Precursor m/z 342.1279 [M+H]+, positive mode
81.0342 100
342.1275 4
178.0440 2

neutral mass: 341.1198
formula: C18H19N3O2S
fragments: 81.0342 C5H5O+
smiles: c1ccc(-c2nnc(SC3CCOCC3)n2Cc2ccco2)cc1
instrument: Bruker timsTOF Pro 2
collision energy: 20/40/60 eV combined
ccs: 181.7
